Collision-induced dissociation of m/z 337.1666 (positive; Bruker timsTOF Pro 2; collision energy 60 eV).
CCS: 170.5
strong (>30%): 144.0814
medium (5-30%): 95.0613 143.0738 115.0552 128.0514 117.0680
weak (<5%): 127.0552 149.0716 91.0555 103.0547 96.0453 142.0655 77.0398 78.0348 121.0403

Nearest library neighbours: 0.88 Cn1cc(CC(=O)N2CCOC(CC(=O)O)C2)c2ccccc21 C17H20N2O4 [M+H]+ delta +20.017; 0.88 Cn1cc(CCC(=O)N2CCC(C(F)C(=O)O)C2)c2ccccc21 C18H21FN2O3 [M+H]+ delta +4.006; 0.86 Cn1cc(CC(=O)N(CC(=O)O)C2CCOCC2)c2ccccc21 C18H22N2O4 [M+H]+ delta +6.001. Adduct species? [M+H]+. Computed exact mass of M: 336.1586. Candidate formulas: C19H20N4O2 (+2.1 ppm), C19H28OS2 (+3.5 ppm), C14H21ClN8 (+4.6 ppm), C12H17FN10O (+6.7 ppm), C14H18F2N8 (-8.7 ppm); 44 CHNOPSFCl formulas within 10 ppm. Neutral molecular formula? C19H20N4O2. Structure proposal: Cc1cn(CC(=O)NCCC(=O)Nc2cccnc2)c2ccccc12.
